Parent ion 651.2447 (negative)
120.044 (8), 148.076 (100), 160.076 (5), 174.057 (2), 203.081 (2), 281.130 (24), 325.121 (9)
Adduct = [2M-H]-
Formula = C18H18N2O4
Fragments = 325.121 C18H17N2O4-; 281.130 C17H17N2O2-; 148.076 C9H10NO-
Smiles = CNC(=O)c1cccc(CCNC(=O)c2ccc(C(=O)O)cc2)c1
Instrument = Bruker timsTOF Pro 2
Collision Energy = 60 eV
Ccs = 247.5
